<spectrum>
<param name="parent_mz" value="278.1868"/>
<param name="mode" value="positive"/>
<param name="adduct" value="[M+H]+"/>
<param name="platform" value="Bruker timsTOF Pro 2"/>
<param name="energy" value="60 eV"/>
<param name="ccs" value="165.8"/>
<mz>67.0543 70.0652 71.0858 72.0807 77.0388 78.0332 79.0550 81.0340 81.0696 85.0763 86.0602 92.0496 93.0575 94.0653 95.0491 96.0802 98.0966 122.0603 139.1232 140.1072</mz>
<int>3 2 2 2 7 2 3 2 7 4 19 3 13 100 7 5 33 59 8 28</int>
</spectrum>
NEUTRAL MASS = 277.1790
CANDIDATE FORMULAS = C15H23N3O2 (+1.8 ppm), C12H24FN3O3 (-2.3 ppm), C14H28ClNO2 (-4.8 ppm); 7 CHNOPSFCl formulas within 10 ppm
FORMULA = C15H23N3O2
FRAGMENTS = 140.1072 C8H14NO+, 122.0603 C7H8NO+, 98.0966 C6H12N+, 94.0653 C6H8N+, 86.0602 C4H8NO+
GROUPS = amide, tertiary amine, pyridine, piperazine
SMILES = c1(O)ccc(C)nc1CN1CCN(C(C)=O)CC1(C)C
